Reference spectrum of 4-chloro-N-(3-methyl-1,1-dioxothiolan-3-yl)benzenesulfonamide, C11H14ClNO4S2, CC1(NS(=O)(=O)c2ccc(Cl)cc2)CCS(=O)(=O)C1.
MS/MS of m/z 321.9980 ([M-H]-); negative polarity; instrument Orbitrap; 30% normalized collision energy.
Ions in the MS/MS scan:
above 30% of base peak: 78.985 | 5-30%: 63.962; 125.015; 189.972; 242.003; 321.996 | below 5%: 258.034
